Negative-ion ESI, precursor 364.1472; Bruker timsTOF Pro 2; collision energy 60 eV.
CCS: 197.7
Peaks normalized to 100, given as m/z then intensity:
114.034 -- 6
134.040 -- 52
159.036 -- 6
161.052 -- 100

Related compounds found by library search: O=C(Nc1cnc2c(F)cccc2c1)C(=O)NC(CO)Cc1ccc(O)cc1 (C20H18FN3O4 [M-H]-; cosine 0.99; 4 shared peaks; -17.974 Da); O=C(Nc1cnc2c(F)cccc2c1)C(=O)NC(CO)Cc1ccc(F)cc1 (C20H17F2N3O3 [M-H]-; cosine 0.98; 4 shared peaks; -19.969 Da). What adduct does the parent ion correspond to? [M-H]-. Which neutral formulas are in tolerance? C12H23N5O8 (-0.5 ppm), C21H20FN3O2 (+1.4 ppm), C10H23ClF3N7O2 (-2.5 ppm), C14H17F2N9O (+5.7 ppm), C11H24N7O5P (-8.7 ppm); 74 CHNOPSFCl formulas within 10 ppm. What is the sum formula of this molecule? C21H20FN3O2. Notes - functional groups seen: amide; benzene ring; pyridine; aryl fluoride. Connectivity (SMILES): CCc1ccc(CCNC(=O)C(=O)Nc2cnc3c(F)cccc3c2)cc1.
